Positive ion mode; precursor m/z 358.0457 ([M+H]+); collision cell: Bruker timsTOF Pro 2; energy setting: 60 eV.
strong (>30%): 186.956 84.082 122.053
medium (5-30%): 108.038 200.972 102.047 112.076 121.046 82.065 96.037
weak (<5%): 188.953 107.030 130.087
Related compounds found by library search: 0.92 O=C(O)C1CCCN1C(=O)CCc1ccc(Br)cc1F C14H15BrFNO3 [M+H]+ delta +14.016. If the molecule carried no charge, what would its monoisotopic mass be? 357.0376. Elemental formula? C15H17BrFNO3. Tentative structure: CC1(C(=O)O)CCN(C(=O)CCc2ccc(Br)cc2F)C1.
